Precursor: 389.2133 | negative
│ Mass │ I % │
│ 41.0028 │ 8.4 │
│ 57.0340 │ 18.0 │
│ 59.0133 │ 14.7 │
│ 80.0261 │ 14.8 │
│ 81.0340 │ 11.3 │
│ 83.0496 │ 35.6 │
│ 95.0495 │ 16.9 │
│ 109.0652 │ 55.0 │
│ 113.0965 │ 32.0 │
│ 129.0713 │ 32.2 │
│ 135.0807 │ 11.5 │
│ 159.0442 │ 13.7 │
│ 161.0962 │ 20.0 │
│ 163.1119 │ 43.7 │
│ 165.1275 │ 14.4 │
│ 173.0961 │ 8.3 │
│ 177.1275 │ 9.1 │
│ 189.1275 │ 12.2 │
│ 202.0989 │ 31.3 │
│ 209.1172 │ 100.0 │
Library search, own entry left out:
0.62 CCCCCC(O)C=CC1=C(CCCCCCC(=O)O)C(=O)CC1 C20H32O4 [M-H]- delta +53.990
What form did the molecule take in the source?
[M-H]-
Formula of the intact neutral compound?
C20H32F2O5
Telltale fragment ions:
59.0133 = acetate or sugar cross-ring ion
Compound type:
Lipids and lipid-like molecules > Fatty Acyls > Eicosanoids
Compound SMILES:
CCCCC(F)(F)C(=O)CCC1C(O)CC(=O)C1CCCCCCC(=O)O
Best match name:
Prostan-1-oic acid, 16,16-difluoro-11-hydroxy-9,15-dioxo-, (11alpha)-
Instrument:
Orbitrap ID-X
Collision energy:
60% (normalized)
